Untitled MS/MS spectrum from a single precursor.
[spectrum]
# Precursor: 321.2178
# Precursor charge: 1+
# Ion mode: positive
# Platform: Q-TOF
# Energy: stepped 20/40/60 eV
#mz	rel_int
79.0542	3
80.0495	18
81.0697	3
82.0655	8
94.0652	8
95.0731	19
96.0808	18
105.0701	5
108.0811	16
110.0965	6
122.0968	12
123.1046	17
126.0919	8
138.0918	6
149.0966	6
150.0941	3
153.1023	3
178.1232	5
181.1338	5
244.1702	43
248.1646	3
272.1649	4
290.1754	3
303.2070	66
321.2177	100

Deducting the [M+H]+ adduct from the precursor gives 321.2178 - 1.0073 = 320.2105 Da.
Candidates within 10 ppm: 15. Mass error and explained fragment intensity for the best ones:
C11H28N8OS -0.5 ppm, 80%
C18H28N2O3 +1.7 ppm, 97%
C13H29ClN6O +4.3 ppm, 67%
C12H29N6O2P +4.9 ppm, 93%
C11H25FN8O2 +6.5 ppm, 92%
Fragment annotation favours C18H28N2O3, with a +1.7 ppm error and RDBE of 6.
Taking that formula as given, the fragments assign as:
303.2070 C18H27N2O2+, loss of water (H2O)
244.1702 C16H22NO+, loss of C2H7NO2
123.1046 C8H13N+, loss of C10H16NO3
122.0968 C8H12N+, loss of C10H17NO3
108.0811 C7H10N+, loss of C11H19NO3
96.0808 C6H10N+, loss of C12H19NO3
95.0731 C6H9N+, loss of C12H20NO3
82.0655 C5H8N+, loss of C13H21NO3
80.0495 C5H6N+, loss of C13H23NO3
Fragments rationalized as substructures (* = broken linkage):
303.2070 *C1(CC(=O)NC)CCCN(CCOc2cc(C)ccc2C)C1
244.1702 *CC1(*)CCCN(CCOc2cc(C)ccc2C)C1
Final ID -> C1N(CCOc2cc(C)ccc2C)CCCC1(O)CC(=O)NC | C18H28N2O3
